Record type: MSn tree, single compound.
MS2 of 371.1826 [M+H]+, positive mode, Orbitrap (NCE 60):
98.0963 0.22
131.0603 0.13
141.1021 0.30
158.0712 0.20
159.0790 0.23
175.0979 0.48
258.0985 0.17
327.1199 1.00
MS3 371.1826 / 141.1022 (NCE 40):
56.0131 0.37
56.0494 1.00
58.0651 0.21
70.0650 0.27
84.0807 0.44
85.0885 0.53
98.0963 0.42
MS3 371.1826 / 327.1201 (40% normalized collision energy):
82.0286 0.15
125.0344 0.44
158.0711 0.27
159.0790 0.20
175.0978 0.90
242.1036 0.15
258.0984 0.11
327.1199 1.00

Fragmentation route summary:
C18H23N6O3+, minus C11H10N4O2 gives C7H13N2O+
C18H23N6O3+, minus C3H8 gives C15H15N6O3+
- Assigned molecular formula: C18H22N6O3
- Deduced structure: C(NC(=O)CN1C(=O)NC(CC)(CC)C1=O)c1ccnc(-n2ccnc2)c1
- Identify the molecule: 2-(4,4-diethyl-2,5-dioxoimidazolidin-1-yl)-N-{[2-(1H-imidazol-1-yl)pyridin-4-yl]methyl}acetamide
